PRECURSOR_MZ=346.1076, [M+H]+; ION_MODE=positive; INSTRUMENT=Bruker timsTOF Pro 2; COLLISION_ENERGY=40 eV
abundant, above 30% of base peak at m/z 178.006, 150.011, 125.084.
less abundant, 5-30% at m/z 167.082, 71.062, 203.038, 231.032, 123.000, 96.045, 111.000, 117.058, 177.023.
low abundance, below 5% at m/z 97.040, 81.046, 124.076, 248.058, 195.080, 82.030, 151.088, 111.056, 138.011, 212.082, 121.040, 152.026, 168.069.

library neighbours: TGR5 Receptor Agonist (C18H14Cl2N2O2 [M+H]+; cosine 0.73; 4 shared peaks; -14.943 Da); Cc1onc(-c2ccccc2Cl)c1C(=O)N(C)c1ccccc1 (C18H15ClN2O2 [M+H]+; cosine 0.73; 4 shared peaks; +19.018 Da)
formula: C16H16ClN5O2
fragments: 167.082 C8H11N2O2+; 111.000 C6H4Cl+; 97.040 C4H5N2O+; 96.045 C5H6NO+; 71.062 C3H7N2+
groups: amide; benzene ring; aryl chloride
smiles: CCCc1ncc(CNC(=O)c2cn(-c3ccccc3Cl)nn2)o1
name: 1-(2-chlorophenyl)-N-[(2-propyl-1,3-oxazol-5-yl)methyl]-1H-1,2,3-triazole-4-carboxamide
